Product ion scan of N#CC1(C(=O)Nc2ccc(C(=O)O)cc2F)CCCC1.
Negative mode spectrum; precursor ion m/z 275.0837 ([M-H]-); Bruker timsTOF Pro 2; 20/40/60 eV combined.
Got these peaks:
275.084 98
255.078 33
211.088 64
180.010 100
136.021 92
116.014 26
94.066 11
92.050 6
88.020 2
CCS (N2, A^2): 162.4
